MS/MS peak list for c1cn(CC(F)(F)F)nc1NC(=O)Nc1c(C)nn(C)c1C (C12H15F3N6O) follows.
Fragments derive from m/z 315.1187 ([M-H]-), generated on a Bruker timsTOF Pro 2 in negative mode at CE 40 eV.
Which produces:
strong (>30%): 81.033 96.025
medium (5-30%): 124.032 [C5H3FN3-] 164.044 [C5H5F3N3-]
weak (<5%): 144.035 170.011
